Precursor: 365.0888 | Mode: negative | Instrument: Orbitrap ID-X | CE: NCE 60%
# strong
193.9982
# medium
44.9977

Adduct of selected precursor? [M+HCOO]-
So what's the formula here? C14H16ClF3N2O
Candidate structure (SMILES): O=C(Nc1ccc(Cl)c(C(F)(F)F)c1)NC1CCCCC1
